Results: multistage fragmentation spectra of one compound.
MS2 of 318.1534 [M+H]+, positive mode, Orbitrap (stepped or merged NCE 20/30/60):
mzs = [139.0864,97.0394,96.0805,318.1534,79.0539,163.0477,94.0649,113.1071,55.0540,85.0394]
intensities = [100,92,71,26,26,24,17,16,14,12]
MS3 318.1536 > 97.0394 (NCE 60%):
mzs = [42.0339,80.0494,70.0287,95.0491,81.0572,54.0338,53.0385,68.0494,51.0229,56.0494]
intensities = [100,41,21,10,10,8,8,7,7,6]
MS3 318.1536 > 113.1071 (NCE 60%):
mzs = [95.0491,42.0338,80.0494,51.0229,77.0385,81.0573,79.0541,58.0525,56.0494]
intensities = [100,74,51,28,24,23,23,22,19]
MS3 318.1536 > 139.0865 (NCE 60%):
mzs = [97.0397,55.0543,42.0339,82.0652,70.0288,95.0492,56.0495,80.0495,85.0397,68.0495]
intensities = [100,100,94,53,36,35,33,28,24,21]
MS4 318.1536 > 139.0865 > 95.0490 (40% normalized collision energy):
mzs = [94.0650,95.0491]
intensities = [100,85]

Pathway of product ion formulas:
C13H19F3N5O+ -(C9H14F3N3)-> C4H5N2O+
C13H19F3N5O+ -(C7H6F3N3O)-> C6H13N2+
C13H19F3N5O+ -(C6H8F3N3)-> C7H11N2O+ -(CH4N2)-> C6H7O+
1. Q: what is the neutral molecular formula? C13H18F3N5O
2. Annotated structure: Cn1nc(C(F)(F)F)cc1CNC(=O)N1CC2CCC2(N)C1
